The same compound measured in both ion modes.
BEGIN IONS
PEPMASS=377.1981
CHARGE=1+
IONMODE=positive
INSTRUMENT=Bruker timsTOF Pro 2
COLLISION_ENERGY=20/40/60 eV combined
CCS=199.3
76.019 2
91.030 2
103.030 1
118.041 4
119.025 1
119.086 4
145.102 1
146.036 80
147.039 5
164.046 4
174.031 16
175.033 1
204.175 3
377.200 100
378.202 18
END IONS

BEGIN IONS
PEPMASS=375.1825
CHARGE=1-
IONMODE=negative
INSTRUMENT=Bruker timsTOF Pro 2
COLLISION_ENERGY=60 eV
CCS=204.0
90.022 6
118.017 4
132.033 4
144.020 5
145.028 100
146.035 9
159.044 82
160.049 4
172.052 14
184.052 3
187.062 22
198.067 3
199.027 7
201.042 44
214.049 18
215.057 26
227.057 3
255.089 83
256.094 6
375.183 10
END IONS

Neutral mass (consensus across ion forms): 376.1908 from 377.1981 as [M+H]+, 376.1898 from 375.1825 as [M-H]-
Anyone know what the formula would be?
C22H24N4O2
Interpreted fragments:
from the [M-H]- precursor, 255.089 C13H11N4O2-; 215.057 C10H7N4O2-; 214.049 C10H6N4O2-; 201.042 C9H5N4O2-; 187.062 C9H7N4O-
Structure, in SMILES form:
Cc1ccc(CC2CCN(C(=O)c3cc4c(=O)[nH]cnc4cn3)CC2)cc1C
Compound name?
6-{4-[(3,4-dimethylphenyl)methyl]piperidine-1-carbonyl}-3H,4H-pyrido[3,4-d]pyrimidin-4-one
